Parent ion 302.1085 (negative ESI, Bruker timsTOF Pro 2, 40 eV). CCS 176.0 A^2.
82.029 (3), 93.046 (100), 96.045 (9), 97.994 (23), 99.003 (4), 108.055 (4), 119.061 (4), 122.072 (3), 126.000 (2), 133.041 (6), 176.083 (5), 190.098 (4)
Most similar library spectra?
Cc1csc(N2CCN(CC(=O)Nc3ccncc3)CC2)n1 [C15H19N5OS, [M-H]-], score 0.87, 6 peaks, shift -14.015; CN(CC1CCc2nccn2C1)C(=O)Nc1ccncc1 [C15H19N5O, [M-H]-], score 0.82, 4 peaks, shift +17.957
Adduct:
[M-H]-
Which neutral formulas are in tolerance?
C9H20F2N3O4P (-0.6 ppm), C14H17N5OS (+1.3 ppm), C11H24ClFNO3P (-2.8 ppm), C11H21N5OS2 (-9.8 ppm); 35 CHNOPSFCl formulas within 10 ppm
Molecular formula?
C14H17N5OS
Ion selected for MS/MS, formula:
C14H16N5OS-
Identify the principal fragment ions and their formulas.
176.083 C9H10N3O-; 133.041 C7H5N2O-; 97.994 C3H2N2S-; 96.045 C5H6NO-; 93.046 C5H5N2-
Elucidated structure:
O=C(CN1CCN(c2nccs2)CC1)Nc1cccnc1
Proper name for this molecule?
N-(pyridin-3-yl)-2-[4-(1,3-thiazol-2-yl)piperazin-1-yl]acetamide
